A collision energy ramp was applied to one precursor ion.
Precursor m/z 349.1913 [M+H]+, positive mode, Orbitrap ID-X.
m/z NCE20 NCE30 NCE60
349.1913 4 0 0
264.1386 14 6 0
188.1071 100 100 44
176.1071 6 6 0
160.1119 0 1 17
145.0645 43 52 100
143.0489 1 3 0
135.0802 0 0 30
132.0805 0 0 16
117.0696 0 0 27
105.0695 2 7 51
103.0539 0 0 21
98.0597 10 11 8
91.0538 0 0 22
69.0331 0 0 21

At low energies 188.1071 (C12H14NO+) dominates the spectrum; 145.0645 (C10H9O+) does so at high energies.
Fragment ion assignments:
264.1386 C18H18NO+; 188.1071 C12H14NO+; 160.1119 C11H14N+; 145.0645 C10H9O+; 132.0805 C9H10N+; 117.0696 C9H9+; 105.0695 C8H9+; 103.0539 C8H7+
Anyone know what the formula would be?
C22H24N2O2
Tentative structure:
O=C(NCc1ccc(CN2CCCC2=O)cc1)c1cccc2c1CCC2
